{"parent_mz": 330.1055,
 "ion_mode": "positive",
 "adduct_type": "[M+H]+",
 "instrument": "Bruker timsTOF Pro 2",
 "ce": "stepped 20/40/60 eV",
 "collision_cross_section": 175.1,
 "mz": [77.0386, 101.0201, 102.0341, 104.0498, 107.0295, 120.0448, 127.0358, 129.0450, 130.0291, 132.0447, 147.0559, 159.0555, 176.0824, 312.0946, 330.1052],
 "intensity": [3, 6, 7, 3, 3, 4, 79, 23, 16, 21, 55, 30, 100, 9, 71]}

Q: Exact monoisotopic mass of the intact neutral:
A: 329.0976
Q: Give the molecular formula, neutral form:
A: C17H13F2N3O2
Q: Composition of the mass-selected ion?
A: C17H14F2N3O2+
Q: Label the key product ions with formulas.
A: 176.0824 C9H10N3O+, 159.0555 C9H7N2O+, 147.0559 C8H7N2O+, 129.0450 C8H5N2+, 127.0358 C7H5F2+
Q: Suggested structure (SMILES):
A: O=C(Cc1ccc(F)c(F)c1)NCc1nc2ccccc2c(=O)[nH]1
Q: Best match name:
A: 2-(3,4-difluorophenyl)-N-[(4-oxo-3,4-dihydroquinazolin-2-yl)methyl]acetamide
